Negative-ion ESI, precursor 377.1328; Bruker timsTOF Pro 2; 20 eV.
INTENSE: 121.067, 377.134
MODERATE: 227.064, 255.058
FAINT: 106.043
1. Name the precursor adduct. [M-H]-
2. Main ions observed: 255.058 C14H11N2OS-; 227.064 C13H11N2S-; 121.067 C8H9O-
3. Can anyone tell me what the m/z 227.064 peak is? C13H11N2S-
4. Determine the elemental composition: C22H22N2O2S
5. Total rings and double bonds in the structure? 13
6. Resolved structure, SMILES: COc1cccc(CC(=O)NC2CCCc3nc(-c4ccccc4)sc32)c1
